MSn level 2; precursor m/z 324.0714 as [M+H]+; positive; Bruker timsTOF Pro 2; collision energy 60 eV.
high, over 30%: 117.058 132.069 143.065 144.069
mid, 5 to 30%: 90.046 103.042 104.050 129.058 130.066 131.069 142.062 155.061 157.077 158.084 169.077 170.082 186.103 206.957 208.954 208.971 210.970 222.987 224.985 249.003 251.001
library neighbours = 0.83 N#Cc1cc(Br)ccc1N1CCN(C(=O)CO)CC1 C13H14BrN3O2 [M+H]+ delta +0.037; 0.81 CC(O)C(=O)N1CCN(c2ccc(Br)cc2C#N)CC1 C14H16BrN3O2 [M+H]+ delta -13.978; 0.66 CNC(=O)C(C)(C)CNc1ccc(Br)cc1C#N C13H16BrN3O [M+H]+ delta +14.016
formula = C14H18BrN3O
fragments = 222.987 C9H8BrN2+; 169.077 C11H9N2+; 158.084 C10H10N2+; 144.069 C9H8N2+; 132.069 C8H8N2+
smiles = C(O)C(C)N1CCN(c2ccc(Br)cc2C#N)CC1
